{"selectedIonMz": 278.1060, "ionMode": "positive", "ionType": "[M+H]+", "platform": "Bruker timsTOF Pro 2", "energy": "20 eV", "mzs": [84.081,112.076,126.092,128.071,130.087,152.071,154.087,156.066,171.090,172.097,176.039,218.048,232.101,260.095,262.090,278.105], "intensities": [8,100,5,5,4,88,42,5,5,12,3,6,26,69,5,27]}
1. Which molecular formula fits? C11H19NO5S
2. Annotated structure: CC(C)S(=O)(=O)CC(=O)N1CCCC(C(=O)O)C1
